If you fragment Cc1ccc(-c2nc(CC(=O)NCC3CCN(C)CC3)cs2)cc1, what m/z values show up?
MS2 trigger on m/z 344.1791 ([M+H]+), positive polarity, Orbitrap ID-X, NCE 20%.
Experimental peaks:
344.1787  100 / 112.1119  35 / 216.0478  34 / 129.1385  17 / 109.0444  2 / 114.0909  2
